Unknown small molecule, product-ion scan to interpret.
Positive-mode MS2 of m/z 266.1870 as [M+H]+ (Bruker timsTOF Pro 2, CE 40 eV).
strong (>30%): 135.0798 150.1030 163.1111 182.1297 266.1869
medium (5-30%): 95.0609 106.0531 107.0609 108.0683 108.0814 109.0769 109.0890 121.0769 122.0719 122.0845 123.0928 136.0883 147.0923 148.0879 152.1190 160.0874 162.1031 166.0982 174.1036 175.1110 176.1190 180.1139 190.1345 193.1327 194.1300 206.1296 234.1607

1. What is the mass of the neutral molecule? 265.1790
2. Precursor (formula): C14H24N3O2+
3. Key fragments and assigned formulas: 182.1297 C9H16N3O+, 166.0982 C8H12N3O+, 150.1030 C8H12N3+
4. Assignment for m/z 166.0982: C8H12N3O+
5. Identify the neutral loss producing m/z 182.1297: C5H8O
6. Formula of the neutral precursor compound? C14H23N3O2
7. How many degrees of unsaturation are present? 5
8. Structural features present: methoxy, aniline nitrogen, pyrimidine
9. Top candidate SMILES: CCN(CC1CCCO1)c1cc(C)nc(COC)n1
